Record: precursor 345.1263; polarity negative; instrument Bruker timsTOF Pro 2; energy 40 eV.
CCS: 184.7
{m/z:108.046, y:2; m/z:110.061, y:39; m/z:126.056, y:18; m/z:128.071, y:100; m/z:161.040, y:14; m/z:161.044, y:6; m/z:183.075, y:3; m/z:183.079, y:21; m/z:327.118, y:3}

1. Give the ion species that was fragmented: [M-H]-
2. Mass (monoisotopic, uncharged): 346.1329
3. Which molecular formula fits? C18H19FN2O4
4. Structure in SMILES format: c1cccc(-c2ccc(C(=O)NCC3(C(N)=O)CCOCC3)o2)c1F
